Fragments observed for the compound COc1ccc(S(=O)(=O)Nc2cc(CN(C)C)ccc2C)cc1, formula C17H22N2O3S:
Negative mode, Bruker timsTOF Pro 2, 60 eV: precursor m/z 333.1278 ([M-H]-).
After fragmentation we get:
92.027: 72% (C6H4O-)
92.029: 13%
107.049: 54% (C7H7O-)
107.054: 10%
108.022: 100%
149.112: 6%
171.014: 25%
210.091: 7%
